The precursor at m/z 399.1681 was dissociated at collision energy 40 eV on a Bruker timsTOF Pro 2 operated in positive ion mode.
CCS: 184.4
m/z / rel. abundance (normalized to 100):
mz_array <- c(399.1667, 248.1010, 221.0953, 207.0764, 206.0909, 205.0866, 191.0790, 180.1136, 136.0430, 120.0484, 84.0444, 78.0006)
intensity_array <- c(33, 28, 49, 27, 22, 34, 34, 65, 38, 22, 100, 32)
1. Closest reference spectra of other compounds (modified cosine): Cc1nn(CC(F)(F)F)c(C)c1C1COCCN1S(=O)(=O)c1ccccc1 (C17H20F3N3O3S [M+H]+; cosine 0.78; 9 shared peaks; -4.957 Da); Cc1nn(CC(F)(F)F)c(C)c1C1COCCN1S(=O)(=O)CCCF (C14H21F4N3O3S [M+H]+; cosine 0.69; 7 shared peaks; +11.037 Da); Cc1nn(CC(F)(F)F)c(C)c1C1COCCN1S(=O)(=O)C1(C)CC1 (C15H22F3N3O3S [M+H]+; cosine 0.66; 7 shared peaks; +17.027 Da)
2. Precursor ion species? [M+H]+
3. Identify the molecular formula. C15H25F3N4O3S
4. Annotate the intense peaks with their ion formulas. 221.0953 C8H17N2O3S+; 191.0790 C8H10F3N2+; 180.1136 C9H14N3O+; 136.0430 C4H10NO2S+; 84.0444 C4H6NO+
5. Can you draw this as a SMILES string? CC(C)N(C)S(=O)(=O)N1CCOCC1c1c(C)nn(CC(F)(F)F)c1C
